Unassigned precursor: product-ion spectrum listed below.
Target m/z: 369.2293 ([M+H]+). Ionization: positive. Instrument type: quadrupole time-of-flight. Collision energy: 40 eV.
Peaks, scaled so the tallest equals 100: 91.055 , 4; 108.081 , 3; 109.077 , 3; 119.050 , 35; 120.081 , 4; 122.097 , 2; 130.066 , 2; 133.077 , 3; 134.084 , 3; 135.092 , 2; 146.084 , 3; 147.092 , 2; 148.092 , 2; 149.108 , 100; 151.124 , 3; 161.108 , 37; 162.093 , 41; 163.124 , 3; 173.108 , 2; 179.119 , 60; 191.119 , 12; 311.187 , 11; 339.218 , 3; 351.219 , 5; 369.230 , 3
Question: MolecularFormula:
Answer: C21H28N4O2
Question: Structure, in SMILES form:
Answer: CN(C)C(=O)c1cccc(CN2CCc3c(ncn3C)C23CCOCC3)c1
Question: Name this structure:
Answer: N,N-dimethyl-3-({1-methyl-1,5,6,7-tetrahydrospiro[imidazo[4,5-c]pyridine-4,4'-oxan]-5-yl}methyl)benzamide
